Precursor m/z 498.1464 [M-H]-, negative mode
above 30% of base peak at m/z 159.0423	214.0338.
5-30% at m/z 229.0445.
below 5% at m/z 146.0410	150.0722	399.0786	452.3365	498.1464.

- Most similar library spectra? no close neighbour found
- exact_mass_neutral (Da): 499.1553
- Formulas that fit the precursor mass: C18H33Cl2F2NO8 (-2.9 ppm), C23H25F4N3O3S (-3.2 ppm), C31H24ClF2NO (+4.5 ppm), C22H29NO10S (+4.9 ppm); 190 CHNOPSFCl formulas within 5 ppm
- Top-ranked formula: C23H25F4N3O3S
- Which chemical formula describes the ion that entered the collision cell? C23H24F4N3O3S-
- Main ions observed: 214.0338 C9H9FNO2S-, 159.0423 C8H6F3-
- In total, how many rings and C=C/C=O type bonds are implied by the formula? 11
- So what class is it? Amino acids, peptides, and analogues
- Which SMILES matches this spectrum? c1(CC(NS(=O)(=O)c2cc(F)c3c(c2)CCNC3)C(=O)N2CCCC2)cccc(C(F)(F)F)c1
- Compound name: PFI-2
- Instrument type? Orbitrap ID-X
- Energy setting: 45% (normalized)
